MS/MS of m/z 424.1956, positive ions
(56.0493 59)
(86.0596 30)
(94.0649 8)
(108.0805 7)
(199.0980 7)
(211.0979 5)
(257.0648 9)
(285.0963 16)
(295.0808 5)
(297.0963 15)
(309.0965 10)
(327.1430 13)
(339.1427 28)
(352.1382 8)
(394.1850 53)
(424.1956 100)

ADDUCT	[M+H]+
NEUTRAL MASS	423.1882
FORMULA	C20H24F3N5O2
NEUTRAL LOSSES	CH2O (formaldehyde) to 394.1850
SMILES	CC(C)n1nc(-c2cnc(N)c(OC(F)(F)F)c2)cc1C1C2CN(C3COC3)CC21
NAME	DLK-IN-1
INSTRUMENT	Orbitrap ID-X, MSn scans merged into one pseudo-MS2
COLLISION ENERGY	stepped or merged NCE 20/40/45/60
